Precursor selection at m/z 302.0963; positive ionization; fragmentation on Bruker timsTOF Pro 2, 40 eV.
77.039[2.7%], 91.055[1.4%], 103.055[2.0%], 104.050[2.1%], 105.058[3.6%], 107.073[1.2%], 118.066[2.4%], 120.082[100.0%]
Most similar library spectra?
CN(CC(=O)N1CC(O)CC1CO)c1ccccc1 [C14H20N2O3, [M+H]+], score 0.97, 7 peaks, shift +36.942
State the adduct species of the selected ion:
[M+H]+
Enter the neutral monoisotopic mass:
301.0885
Write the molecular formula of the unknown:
C15H15N3O2S
Annotation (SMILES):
c1cccc(N(C)CC2=Nc3ccccc3S(=O)(=O)N2)c1
